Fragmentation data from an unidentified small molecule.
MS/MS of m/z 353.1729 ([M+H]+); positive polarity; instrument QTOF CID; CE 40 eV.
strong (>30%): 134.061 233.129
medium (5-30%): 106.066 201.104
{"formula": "C18H20N6O2", "name": "4-{[(2S,4R)-4-methoxy-2-{[1,2,4]triazolo[4,3-a]pyrazin-3-yl}pyrrolidin-1-yl]methyl}benzamide", "smiles": "COC1CC(c2nnc3cnccn23)N(Cc2ccc(C(N)=O)cc2)C1"}
